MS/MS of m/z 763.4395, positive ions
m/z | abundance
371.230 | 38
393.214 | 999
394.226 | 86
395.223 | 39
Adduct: [2M+Na]+
Formula: C22H30N2O3
Rdbe: 9
Instrument: Bruker timsTOF Pro 2
Collision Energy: 40 eV
Ccs: 283.4
